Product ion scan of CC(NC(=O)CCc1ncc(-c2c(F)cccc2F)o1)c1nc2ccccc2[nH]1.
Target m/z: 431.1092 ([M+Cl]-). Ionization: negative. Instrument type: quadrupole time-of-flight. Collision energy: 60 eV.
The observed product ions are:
m/z	Abund [%]	Ion
117.0471	50
122.0415	5
143.0606	65	C9H7N2-
144.0817	2
150.0376	4
160.0569	11	C10H7FN-
160.0881	100	C9H10N3-
162.0357	4	C9H5FNO-
169.0503	7
173.0273	22
173.0331	4
183.0551	9	C11H7N2O-
188.0458	5
188.0559	22
203.0249	19
203.0320	6
Ion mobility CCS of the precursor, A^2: 196.8
